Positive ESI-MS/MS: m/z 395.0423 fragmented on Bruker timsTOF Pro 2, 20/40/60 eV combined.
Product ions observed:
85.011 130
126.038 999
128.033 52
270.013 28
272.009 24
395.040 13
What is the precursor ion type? [M+H]+. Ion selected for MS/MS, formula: C17H20BrN2O2S+. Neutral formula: C17H19BrN2O2S. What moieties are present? carboxylic acid; tertiary amine; benzene ring; pyrrolidine; thiazole; aryl bromide. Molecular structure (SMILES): Cc1nc(C)c(CN2CC(C(=O)O)C(c3ccc(Br)cc3)C2)s1.
